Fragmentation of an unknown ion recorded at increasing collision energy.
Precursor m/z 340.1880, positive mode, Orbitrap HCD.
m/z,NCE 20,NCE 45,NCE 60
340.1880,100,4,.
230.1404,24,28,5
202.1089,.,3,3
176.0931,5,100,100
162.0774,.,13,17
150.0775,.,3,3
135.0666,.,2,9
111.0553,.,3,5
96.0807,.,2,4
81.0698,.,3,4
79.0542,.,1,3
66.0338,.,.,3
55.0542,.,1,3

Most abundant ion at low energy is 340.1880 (C17H22N7O+); at high energy it is 176.0931 (C8H10N5+).
{"adduct": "[M+H]+", "formula": "C17H21N7O", "smiles": "Cc1cnc(OCC2CCCN(c3ccc4nnc(C)n4n3)C2)nc1"}
